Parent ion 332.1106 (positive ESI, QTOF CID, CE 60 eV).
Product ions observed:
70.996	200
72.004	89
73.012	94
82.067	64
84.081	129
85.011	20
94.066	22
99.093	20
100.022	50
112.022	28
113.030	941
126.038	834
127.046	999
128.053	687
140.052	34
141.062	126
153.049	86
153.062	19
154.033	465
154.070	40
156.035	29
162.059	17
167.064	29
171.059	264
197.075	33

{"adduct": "[M+H]+", "formula": "C13H21N3O3S2", "smiles": "CCc1nc(C)c(C(=O)NC2CCCN(S(C)(=O)=O)C2)s1"}
